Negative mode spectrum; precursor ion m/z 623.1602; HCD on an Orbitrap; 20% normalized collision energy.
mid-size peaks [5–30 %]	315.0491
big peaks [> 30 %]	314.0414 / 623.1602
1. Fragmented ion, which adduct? [M-H]-
2. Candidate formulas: C35H33N2O3PS2 (+0.7 ppm), C28H32O16 (-2.5 ppm), C42H28N2S2 (-3.1 ppm), C19H38Cl2F3N4O9P (-4.9 ppm); 526 CHNOPSFCl formulas within 5 ppm
3. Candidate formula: C28H32O16
4. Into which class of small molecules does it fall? Flavonoids / Flavonoid glycosides
5. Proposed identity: Isorhamnetin 3-neohesperidoside
6. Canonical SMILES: COc1cc(-c2oc3cc(O)cc(O)c3c(=O)c2OC2OC(CO)C(O)C(O)C2OC2OC(C)C(O)C(O)C2O)ccc1O
7. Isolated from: Calendula officinalis, Zea mays
